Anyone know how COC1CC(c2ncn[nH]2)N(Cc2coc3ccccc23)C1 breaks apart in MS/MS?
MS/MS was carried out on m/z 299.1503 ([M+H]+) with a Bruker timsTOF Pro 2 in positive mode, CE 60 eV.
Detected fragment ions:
131.049 ... 100, 103.055 ... 78, 77.039 ... 53, 135.067 ... 6, 102.047 ... 5, 108.056 ... 4, 81.046 ... 3, 93.045 ... 2
